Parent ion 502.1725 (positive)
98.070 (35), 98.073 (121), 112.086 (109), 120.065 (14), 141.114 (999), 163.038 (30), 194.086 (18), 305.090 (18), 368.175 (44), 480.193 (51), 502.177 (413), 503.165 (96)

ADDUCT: [M+Na]+
FORMULA: C24H25F4N3O3
FRAGMENTS: 141.114 C8H15NO+
SMILES: N1(C(=O)C(F)(F)F)CCCC(C2CCN(C(=O)c3ccc(Oc4ccccc4F)nc3)CC2)C1
INSTRUMENT: Bruker timsTOF Pro 2
COLLISION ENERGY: 40 eV
CCS: 209.4
